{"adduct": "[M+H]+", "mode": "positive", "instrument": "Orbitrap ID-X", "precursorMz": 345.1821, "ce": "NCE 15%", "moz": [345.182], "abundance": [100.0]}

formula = C20H20N6
